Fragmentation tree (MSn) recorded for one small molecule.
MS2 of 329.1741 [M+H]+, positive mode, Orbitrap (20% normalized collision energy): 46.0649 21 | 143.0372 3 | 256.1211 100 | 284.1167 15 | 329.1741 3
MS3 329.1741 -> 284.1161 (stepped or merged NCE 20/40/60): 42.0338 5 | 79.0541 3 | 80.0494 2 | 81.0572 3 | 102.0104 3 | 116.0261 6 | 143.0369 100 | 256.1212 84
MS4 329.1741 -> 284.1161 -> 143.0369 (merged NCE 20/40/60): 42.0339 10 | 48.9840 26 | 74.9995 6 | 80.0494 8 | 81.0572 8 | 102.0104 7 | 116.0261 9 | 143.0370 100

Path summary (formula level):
C15H26ClN4O2+ -(C2H7N)-> C13H19ClN3O2+ -(C7H11NO2)-> C6H8ClN2+
- Formula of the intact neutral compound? C15H25ClN4O2
- What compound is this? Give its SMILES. Cc1nn(CC(=O)NC(CC(C)C)C(=O)N(C)C)c(C)c1Cl
